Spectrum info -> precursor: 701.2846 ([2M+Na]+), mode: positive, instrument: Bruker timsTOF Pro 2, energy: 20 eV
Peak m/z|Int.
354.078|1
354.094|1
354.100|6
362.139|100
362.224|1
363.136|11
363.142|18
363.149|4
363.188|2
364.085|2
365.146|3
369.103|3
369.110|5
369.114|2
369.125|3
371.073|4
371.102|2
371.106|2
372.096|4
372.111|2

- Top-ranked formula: C20H21NO4
